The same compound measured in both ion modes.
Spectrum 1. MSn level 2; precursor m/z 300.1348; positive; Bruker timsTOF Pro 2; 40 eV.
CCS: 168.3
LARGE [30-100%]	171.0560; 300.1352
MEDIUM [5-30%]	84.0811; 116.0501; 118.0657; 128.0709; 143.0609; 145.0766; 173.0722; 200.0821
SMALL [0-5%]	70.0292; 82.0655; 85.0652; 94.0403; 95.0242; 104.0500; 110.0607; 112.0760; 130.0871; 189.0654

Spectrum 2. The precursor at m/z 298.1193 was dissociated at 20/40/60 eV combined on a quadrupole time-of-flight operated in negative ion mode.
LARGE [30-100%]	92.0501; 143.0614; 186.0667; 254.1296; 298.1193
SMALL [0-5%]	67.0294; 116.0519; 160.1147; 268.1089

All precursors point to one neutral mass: 299.1275 from 300.1348 as [M+H]+; 299.1266 from 298.1193 as [M-H]-.
formula	C16H17N3O3
fragments	from the [M+H]+ precursor, 200.0821 C11H10N3O+; 171.0560 C10H7N2O+; 145.0766 C9H9N2+; 143.0609 C9H7N2+; 84.0811 C5H10N+
smiles	c1ccccc1-n1cncc1C(=O)N1CCC(C)(C(=O)O)C1
